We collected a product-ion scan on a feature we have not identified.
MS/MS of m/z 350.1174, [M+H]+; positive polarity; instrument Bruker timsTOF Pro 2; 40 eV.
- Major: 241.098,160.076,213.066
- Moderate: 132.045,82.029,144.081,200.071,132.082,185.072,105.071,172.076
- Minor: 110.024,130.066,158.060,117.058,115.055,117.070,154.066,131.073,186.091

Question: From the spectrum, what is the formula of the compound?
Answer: C16H19N3O4S
Question: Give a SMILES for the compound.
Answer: Cc1cc(C(=O)N2CCCc3ccc(S(=O)(=O)N(C)C)cc32)on1
